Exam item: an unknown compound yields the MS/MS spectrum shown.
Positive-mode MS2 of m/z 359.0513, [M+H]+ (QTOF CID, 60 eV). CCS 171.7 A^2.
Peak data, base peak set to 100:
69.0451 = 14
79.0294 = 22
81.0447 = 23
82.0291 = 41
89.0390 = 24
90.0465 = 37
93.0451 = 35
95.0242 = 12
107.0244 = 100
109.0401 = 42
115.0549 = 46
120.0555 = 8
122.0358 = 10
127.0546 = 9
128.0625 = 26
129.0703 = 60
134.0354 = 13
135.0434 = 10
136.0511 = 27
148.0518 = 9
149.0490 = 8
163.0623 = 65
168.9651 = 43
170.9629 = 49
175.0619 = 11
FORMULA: C16H15BrN4O
SMILES: Cc1noc2ncnc(N3CC(Cc4ccccc4Br)C3)c12
